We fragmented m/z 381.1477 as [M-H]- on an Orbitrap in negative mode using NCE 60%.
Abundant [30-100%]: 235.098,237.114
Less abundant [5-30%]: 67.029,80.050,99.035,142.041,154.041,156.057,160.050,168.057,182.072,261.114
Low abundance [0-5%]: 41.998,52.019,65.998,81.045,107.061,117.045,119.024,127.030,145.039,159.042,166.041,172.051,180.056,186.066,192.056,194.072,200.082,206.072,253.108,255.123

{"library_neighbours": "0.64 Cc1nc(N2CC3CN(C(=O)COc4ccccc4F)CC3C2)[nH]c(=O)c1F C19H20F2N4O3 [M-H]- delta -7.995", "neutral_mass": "382.1554", "candidate_formulas": "C13H26F4N2O4S (+0.1 ppm), C16H23ClF4N4 (+0.6 ppm), C19H19FN6O2 (-1.0 ppm), C17H29F2O3PS (+1.7 ppm), C12H24F2N8S2 (+4.3 ppm); 54 CHNOPSFCl formulas within 5 ppm", "formula": "C19H19FN6O2", "fragments": "237.114 C14H13N4-, 235.098 C14H11N4-, 168.057 C10H6N3-, 154.041 C9H4N3-, 142.041 C8H4N3-", "smiles": "Cc1nc(N2CC3CN(c4cc(=O)n5ccccc5n4)CC3C2)[nH]c(=O)c1F"}
